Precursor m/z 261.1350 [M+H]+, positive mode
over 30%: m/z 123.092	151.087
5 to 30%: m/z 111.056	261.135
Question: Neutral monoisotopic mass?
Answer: 260.1273
Question: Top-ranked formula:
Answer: C13H16N4O2
Question: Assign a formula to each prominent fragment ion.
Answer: 151.087 C8H11N2O+, 123.092 C7H11N2+, 111.056 C5H7N2O+
Question: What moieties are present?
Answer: amide, pyridine, pyrazole
Question: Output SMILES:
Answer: Cc1nn(C)c(C)c1CC(=O)Nc1cccnc1O
Question: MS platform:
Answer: Bruker timsTOF Pro 2
Question: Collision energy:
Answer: 20 eV
Question: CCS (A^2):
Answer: 164.5
